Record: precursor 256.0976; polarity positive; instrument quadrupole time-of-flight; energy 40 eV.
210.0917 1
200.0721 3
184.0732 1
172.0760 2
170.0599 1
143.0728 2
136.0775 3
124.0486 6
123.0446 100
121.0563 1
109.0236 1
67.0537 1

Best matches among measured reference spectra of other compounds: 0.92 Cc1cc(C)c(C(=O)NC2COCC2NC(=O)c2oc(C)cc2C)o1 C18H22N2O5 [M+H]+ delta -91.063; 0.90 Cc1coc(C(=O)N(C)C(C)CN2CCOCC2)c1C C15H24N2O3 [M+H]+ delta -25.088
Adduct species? [M+H-H2O]+
Formula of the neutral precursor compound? C15H15NO4
Annotated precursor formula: C15H14NO3+
Unsaturation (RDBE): 9
In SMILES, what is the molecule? CCc1ccc(C(=O)N(C)c2ccccc2C(=O)O)o1
